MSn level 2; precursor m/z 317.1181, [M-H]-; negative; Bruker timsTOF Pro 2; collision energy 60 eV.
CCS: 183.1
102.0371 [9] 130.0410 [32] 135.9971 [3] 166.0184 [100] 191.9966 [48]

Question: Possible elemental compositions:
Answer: C16H19ClN4O (+2.0 ppm), C14H15FN6O2 (+4.2 ppm), C11H25ClFN2O3P (-6.8 ppm), C13H22F4O2S (-7.2 ppm); 55 CHNOPSFCl formulas within 10 ppm
Question: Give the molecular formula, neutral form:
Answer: C16H19ClN4O
Question: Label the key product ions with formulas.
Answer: 191.9966 C8H3ClN3O-; 166.0184 C7H5ClN3-; 130.0410 C7H4N3-; 102.0371 C7H4N-
Question: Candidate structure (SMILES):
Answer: O=C(Nc1n[nH]c2c(Cl)cccc12)C1CC1C1CCNCC1
